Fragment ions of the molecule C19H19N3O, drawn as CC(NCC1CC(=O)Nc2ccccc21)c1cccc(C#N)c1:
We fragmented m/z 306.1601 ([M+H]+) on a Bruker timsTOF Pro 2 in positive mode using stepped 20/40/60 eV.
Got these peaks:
306.1603 4 C19H20N3O+
177.1029 17 C10H13N2O+
160.0766 100 C10H10NO+
142.0658 10 C10H8N+
132.0814 24 C9H10N+
132.0450 4 C8H6NO+
130.0658 51 C9H8N+
118.0657 65 C8H8N+
117.0576 10 C8H7N+
115.0546 13 C9H7+
104.0496 4 C7H6N+
103.0546 30 C8H7+
91.0543 6 C7H7+
77.0387 9 C6H5+
